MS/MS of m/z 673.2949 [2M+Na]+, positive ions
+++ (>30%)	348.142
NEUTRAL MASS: 325.1525
FORMULA: C16H23NO6
INSTRUMENT: Bruker timsTOF Pro 2
COLLISION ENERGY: 40 eV
CCS: 237.7
